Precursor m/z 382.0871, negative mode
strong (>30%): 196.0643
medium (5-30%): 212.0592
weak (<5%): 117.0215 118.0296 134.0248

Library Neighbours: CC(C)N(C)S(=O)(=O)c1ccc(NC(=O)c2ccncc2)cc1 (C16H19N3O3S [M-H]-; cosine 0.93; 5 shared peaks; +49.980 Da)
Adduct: [M-H]-
Candidate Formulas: C19H17N3O4S (+1.0 ppm), C12H25F3NO3PS2 (-5.7 ppm), C11H24ClFNO8P (+8.3 ppm), C14H15F2N7O2S (-8.4 ppm), C18H16F3NO5 (-9.6 ppm); 146 CHNOPSFCl formulas within 10 ppm
Formula: C19H17N3O4S
Smiles: COc1ccccc1NS(=O)(=O)c1ccc(NC(=O)c2ccncc2)cc1
Name: N-{4-[(2-methoxyphenyl)sulfamoyl]phenyl}pyridine-4-carboxamide
Instrument: Bruker timsTOF Pro 2
Collision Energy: 40 eV
Ccs: 186.6
